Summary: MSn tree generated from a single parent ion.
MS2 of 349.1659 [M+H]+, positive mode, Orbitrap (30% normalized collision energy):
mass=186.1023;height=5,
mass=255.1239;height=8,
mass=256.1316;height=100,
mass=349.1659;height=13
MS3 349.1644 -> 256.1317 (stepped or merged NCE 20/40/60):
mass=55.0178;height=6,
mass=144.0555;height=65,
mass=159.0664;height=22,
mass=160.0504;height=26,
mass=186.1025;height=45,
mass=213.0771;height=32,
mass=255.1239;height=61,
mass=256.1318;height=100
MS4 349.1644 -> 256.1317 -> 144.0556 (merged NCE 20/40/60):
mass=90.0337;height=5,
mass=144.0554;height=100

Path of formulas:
C20H21N4O2+ -(C6H5O)-> C14H16N4O+
{"formula": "C20H20N4O2", "smiles": "CCCn1cnc2ccc(-c3noc(C(C)Oc4ccccc4)n3)cc21", "name": "6-[5-(1-PHENOXYETHYL)-1,2,4-OXADIAZOL-3-YL]-1-PROPYL-1H-1,3-BENZODIAZOLE"}
